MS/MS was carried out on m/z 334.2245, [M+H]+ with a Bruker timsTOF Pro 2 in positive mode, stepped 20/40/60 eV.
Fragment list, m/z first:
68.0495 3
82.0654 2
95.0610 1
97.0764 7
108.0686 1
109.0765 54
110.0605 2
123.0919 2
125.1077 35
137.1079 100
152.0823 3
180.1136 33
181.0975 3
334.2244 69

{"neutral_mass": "333.2165", "precursor_ion": "C17H28N5O2+", "fragments": "137.1079 C8H13N2+, 125.1077 C7H13N2+, 109.0765 C6H9N2+", "formula": "C17H27N5O2", "rdbe": "7", "groups": "urea; pyrazole", "smiles": "CCc1noc(CC)c1CNC(=O)NCc1c(C)nn(CC)c1C"}
